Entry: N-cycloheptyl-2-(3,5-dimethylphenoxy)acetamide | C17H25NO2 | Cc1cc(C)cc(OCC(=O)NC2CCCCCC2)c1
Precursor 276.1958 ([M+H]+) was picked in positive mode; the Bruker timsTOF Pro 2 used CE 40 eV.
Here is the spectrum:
77.0389 7
79.0546 13
91.0547 7
95.0861 4
97.1017 3
103.0553 7
105.0707 100
107.0497 2
107.0863 14
108.0577 4
117.0704 4
123.0813 44
135.0812 50
CCS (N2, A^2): 177.3
